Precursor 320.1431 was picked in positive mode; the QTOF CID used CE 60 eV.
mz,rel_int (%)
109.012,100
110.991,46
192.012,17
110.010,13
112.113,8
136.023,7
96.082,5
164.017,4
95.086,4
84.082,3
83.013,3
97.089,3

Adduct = [M+H]+
Fragments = 192.012 C9H6NO2S+; 136.023 C7H6NS+; 112.113 C7H14N+
Formula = C16H21N3O2S
Name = 1-[2-(aminomethyl)-3-methylpiperidin-1-yl]-2-[2-(thiophen-2-yl)-1,3-oxazol-4-yl]ethan-1-one
Smiles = CC1CCCN(C(=O)Cc2coc(-c3cccs3)n2)C1CN
